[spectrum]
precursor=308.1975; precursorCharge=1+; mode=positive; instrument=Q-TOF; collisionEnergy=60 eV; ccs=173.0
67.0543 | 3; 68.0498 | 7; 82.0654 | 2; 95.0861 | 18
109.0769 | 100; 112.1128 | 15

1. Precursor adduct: [M+H]+
2. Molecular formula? C16H25N3O3
3. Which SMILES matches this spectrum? Cc1nn(C)cc1CCC(=O)NC1(C(=O)O)CCC(C)CC1
4. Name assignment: 1-[3-(1,3-dimethyl-1H-pyrazol-4-yl)propanamido]-4-methylcyclohexane-1-carboxylic acid
